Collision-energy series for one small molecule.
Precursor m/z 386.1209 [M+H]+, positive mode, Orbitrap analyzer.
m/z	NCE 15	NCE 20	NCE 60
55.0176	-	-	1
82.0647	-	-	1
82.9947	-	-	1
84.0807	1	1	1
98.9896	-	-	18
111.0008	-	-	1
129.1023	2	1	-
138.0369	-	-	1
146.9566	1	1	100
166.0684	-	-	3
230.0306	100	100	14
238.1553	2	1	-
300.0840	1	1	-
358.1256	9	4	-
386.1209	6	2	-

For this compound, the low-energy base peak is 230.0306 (C9H12NO2S2+) and the high-energy base peak is 146.9566 (C4H3O2S2+).
Formula	C16H23N3O4S2
Smiles	CC1(C)C(=O)NCCN1C(=O)C1CCCCN1S(=O)(=O)c1cccs1
